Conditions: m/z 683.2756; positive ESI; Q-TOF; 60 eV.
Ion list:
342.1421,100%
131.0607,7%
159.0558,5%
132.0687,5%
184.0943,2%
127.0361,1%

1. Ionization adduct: [2M+H]+
2. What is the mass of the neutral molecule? 341.1340
3. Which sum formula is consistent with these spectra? C19H17F2N3O
4. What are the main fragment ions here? 159.0558 C9H7N2O+; 131.0607 C8H7N2+
5. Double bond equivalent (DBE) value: 12
6. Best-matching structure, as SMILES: O=C(Cc1c[nH]c2ncccc12)N(Cc1c(F)cccc1F)C1CC1
